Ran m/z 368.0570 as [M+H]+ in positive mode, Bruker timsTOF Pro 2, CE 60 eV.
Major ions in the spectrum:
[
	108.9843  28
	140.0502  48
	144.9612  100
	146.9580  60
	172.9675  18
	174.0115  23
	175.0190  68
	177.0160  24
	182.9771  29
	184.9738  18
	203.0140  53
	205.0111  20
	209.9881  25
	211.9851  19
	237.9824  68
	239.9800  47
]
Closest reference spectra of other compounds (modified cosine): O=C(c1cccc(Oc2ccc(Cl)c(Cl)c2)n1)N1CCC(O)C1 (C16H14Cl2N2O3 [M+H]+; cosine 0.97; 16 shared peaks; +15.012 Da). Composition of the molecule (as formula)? C16H15Cl2N3O3. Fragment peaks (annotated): 237.9824 C11H6Cl2NO+; 209.9881 C10H6Cl2N+; 174.0115 C10H5ClN+; 144.9612 C6H3Cl2+; 108.9843 C6H2Cl+. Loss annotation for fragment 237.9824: C5H10N2O2. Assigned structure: NC(=O)CCCNC(=O)c1cccc(Oc2ccc(Cl)c(Cl)c2)n1.
